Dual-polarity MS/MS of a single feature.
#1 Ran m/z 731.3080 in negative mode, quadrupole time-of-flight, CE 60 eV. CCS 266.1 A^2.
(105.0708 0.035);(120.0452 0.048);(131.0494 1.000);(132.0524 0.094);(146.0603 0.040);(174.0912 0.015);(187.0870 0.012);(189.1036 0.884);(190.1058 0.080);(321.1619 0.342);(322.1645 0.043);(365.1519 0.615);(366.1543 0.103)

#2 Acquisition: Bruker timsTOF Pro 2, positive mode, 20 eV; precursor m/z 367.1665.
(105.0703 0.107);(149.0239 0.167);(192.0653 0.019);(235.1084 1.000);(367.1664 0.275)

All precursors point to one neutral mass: 366.1576 from 731.3080 as [2M-H]-; 366.1592 from 367.1665 as [M+H]+.
1. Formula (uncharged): C21H22N2O4
2. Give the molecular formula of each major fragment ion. from the [2M-H]- precursor, 365.1519 C21H21N2O4-, 321.1619 C20H21N2O2-, 189.1036 C11H13N2O-, 131.0494 C9H7O-, 120.0452 C7H6NO-
3. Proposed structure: Cc1ccccc1CC(=O)N1CCN(C(=O)c2ccc(C(=O)O)cc2)CC1
